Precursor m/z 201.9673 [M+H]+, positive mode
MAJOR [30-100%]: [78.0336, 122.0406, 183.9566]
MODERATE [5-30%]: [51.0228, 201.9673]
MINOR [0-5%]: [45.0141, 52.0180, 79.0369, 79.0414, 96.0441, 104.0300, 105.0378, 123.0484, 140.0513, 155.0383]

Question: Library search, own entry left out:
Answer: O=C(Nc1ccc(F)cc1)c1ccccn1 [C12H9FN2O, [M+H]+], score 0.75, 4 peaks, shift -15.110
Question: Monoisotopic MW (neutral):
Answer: 200.9597
Question: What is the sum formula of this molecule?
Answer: C5H5BBrNO2
Question: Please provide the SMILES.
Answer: OB(O)c1ccc(Br)nc1
Question: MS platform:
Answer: Orbitrap ID-X
Question: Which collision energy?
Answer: 60% (normalized)
